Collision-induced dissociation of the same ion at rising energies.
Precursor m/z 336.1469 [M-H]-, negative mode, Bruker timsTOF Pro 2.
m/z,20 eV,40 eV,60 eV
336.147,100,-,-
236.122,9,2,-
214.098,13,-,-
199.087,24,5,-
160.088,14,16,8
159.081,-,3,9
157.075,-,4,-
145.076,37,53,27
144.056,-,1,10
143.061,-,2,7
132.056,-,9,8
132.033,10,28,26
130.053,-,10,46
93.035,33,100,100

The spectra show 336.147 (C18H18N5O2-) as the strongest signal at low energy, with 93.035 (C6H5O-) taking its place at high energy.
{"formula": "C18H19N5O2", "smiles": "CCc1nnnn1-c1ccccc1NC(=O)C(C)Oc1ccccc1"}
